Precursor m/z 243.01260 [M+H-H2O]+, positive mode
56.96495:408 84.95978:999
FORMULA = C9H13BrN2O2
PRECURSOR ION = C9H12BrN2O+
INSTRUMENT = Orbitrap ID-X
COLLISION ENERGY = NCE 60
